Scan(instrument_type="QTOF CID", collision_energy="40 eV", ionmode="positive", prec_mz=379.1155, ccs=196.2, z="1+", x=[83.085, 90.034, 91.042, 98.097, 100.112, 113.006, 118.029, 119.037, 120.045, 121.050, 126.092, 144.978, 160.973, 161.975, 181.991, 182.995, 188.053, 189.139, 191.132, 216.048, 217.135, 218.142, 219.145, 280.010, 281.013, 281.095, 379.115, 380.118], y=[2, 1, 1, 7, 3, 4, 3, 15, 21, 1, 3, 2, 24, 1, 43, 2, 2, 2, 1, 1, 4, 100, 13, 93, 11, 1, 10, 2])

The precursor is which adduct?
[M+H]+
Exact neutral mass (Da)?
378.1072
State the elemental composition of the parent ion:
C18H23N2O3S2+
Annotate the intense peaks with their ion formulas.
280.010 C12H10NO3S2+, 218.142 C13H18N2O+, 217.135 C13H17N2O+, 181.991 C7H4NO3S+, 160.973 C5H5O2S2+, 120.045 C7H6NO+, 119.037 C7H5NO+, 98.097 C6H12N+
m/z 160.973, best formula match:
C5H5O2S2+
Interpret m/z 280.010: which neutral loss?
C6H13N
Formula:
C18H22N2O3S2
Unsaturation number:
9
Which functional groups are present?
amide; aniline nitrogen; sulfonamide; benzene ring; piperidine; thiophene
Structure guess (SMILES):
Cc1ccc(S(=O)(=O)Nc2ccc(C(=O)N3CCC(C)CC3)cc2)s1
Proper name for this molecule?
5-methyl-N-[4-(4-methylpiperidine-1-carbonyl)phenyl]thiophene-2-sulfonamide
